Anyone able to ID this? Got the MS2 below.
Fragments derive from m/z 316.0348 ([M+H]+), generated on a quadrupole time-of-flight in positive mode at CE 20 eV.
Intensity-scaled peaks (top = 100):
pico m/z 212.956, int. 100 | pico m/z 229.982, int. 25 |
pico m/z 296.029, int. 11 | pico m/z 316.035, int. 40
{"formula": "C13H15BrFNO2", "smiles": "C1(NC(=O)c2cc(OC)ccc2Br)CCCC1F"}
